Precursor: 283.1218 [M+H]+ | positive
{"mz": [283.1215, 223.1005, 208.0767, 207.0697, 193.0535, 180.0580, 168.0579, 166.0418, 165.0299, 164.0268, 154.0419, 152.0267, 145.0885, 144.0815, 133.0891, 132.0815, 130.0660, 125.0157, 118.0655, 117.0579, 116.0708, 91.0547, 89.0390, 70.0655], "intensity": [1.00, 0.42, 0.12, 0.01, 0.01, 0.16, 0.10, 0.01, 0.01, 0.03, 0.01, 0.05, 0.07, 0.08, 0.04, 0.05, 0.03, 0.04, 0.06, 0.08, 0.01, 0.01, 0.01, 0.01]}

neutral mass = 282.1135
candidate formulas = C12H18N4O2S (-1.9 ppm), C12H15F5N2 (-3.6 ppm), C14H19ClN2O2 (+3.6 ppm), C13H19N2O3P (+4.2 ppm), C9H16F6N2O (-7.7 ppm); 26 CHNOPSFCl formulas within 10 ppm
formula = C14H19ClN2O2
fragments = 223.1005 C12H16ClN2+, 180.0580 C10H11ClN+, 168.0579 C9H11ClN+, 152.0267 C8H7ClN+, 145.0885 C10H11N+, 144.0815 C10H10N+, 118.0655 C8H8N+, 117.0579 C8H7N+
smiles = Cc1ccc(Cl)cc1N1CCN(CCC(=O)O)CC1
name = 3-[4-(5-chloro-2-methylphenyl)piperazin-1-yl]propanoic acid
instrument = Bruker timsTOF Pro 2
collision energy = stepped 20/40/60 eV
ccs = 168.0
